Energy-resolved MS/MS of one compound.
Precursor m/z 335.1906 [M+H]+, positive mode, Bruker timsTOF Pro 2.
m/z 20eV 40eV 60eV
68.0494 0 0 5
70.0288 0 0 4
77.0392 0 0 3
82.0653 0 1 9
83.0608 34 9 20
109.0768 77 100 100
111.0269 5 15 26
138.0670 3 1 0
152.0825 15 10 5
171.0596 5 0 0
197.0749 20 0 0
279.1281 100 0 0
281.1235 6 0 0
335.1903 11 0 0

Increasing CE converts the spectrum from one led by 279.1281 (C13H19N4OS+) to one led by 109.0768 (C6H9N2+).
Which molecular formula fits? C17H26N4OS. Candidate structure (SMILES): Cc1ccc(CNC(=O)NC(C)c2cn(C(C)(C)C)nc2C)s1. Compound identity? 1-[1-(1-tert-butyl-3-methyl-1H-pyrazol-4-yl)ethyl]-3-[(5-methylthiophen-2-yl)methyl]urea.
